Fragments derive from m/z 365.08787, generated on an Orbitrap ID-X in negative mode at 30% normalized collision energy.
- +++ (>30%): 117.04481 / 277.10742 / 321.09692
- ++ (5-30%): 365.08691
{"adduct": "[M-H]-", "candidate_formulas": "C17H18O9 (+0.2 ppm), C20H21Cl2FO (-0.6 ppm), C10H24ClN2O8P (-2.0 ppm), C16H13F3N4O3 (+3.2 ppm), C18H14N4O5 (-3.5 ppm); 72 CHNOPSFCl formulas within 5 ppm", "formula": "C18H14N4O5", "fragments": "321.09692 C17H13N4O3-; 277.10742 C16H13N4O-", "smiles": "OC(=O)c1cc(Nc2ccnc(Nc3ccc(C(=O)O)cc3)n2)ccc1O"}
